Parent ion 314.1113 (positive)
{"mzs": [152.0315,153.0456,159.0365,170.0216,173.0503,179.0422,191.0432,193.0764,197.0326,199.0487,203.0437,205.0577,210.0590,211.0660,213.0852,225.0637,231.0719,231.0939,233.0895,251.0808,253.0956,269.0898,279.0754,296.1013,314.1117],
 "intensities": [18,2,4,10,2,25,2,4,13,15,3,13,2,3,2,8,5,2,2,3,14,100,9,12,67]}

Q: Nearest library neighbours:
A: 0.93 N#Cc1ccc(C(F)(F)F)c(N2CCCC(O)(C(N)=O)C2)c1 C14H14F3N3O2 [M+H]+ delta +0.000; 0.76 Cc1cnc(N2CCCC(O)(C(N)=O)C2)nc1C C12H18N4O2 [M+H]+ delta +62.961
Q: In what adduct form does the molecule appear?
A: [M+H]+
Q: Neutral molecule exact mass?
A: 313.1038
Q: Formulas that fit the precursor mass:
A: C14H14F3N3O2 (+0.7 ppm), C16H15N3O4 (-7.1 ppm), C12H13F6N3 (+8.5 ppm); 46 CHNOPSFCl formulas within 10 ppm
Q: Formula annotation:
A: C14H14F3N3O2
Q: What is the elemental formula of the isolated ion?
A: C14H15F3N3O2+
Q: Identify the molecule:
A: 1-[3-cyano-4-(trifluoromethyl)phenyl]-3-hydroxypiperidine-3-carboxamide
Q: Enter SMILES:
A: N#Cc1cc(N2CCCC(O)(C(N)=O)C2)ccc1C(F)(F)F
Q: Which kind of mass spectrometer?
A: Bruker timsTOF Pro 2
Q: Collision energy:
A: 20/40/60 eV combined
Q: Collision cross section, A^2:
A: 164.8
